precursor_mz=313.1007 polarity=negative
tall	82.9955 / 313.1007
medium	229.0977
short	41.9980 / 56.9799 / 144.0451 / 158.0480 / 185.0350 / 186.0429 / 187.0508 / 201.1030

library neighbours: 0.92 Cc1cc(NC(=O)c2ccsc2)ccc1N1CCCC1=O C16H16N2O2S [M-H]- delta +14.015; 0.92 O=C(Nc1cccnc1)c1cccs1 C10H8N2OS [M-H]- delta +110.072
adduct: [M-H]-
formula: C17H18N2O2S
precursor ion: C17H17N2O2S-
fragments: 229.0977 C13H13N2O2-, 82.9955 C4H3S-
diagnostic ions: 41.9980 = cyanate
smiles: CCCN1C(=O)CCc2cc(NC(=O)c3cccs3)ccc21
instrument: Orbitrap ID-X
collision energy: stepped or merged NCE 20/45/60
